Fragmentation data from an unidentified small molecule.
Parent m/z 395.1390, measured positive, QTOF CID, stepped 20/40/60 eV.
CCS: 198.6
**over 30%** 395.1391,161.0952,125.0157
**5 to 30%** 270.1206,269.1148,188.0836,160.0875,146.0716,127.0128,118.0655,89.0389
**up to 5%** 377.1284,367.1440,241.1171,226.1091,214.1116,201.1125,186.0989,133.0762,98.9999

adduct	[M+H]+
precursor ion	C20H20ClN6O+
neutral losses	H2O (water) to 377.1284, CO (carbon monoxide) to 367.1440
diagnostic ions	125.0157 = chlorobenzyl
formula	C20H19ClN6O
rdbe	14
groups	amide; benzene ring; pyridine; pyrazole; aryl chloride
smiles	Cc1cc(C(=O)Nc2ccnn2Cc2cccc(Cl)c2)c2c(C)nn(C)c2n1
name	N-{1-[(3-chlorophenyl)methyl]-1H-pyrazol-5-yl}-1,3,6-trimethyl-1H-pyrazolo[3,4-b]pyridine-4-carboxamide
